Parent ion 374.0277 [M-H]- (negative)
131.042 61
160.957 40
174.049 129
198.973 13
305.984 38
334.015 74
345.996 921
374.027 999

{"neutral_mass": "375.0353", "formula": "C15H13Cl2F2N3O2", "precursor_ion": "C15H12Cl2F2N3O2-", "smiles": "Cn1ncc(C(=O)NC2CCOc3c2ccc(Cl)c3Cl)c1C(F)F", "instrument": "Bruker timsTOF Pro 2", "collision_energy": "20 eV", "ccs": "192.8"}
